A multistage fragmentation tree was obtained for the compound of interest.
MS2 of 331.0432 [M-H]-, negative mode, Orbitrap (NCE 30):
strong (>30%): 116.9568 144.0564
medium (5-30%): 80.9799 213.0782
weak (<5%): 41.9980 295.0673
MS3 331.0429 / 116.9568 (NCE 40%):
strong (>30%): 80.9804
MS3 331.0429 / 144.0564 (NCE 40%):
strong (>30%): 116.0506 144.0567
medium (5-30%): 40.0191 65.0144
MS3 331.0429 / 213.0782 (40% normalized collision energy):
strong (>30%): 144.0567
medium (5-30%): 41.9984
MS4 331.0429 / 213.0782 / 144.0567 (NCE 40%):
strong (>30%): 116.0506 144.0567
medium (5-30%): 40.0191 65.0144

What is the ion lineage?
C15H12ClN4OS-, minus C11H10N4O gives C4H2ClS-
C15H12ClN4OS-, minus C7H6ClNOS gives C8H6N3-
C15H12ClN4OS-, minus C4H3ClS gives C11H9N4O-, minus C3H3NO gives C8H6N3-
Formula: C15H13ClN4OS
Smiles: n1ccc(-c2ccn(CCNC(=O)c3ccc(Cl)s3)n2)cc1
